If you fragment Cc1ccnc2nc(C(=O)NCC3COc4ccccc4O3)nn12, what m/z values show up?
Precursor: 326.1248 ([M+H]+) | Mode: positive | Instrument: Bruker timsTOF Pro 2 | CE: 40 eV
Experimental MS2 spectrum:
Major (>30%)	161.0461 [C7H5N4O+]
Moderate (5-30%)	91.0544 [C7H7+]; 93.0448; 119.0493 [C8H7O+]; 121.0288 [C7H5O2+]; 121.0652 [C8H9O+]; 135.0669 [C6H7N4+]; 149.0602 [C9H9O2+]
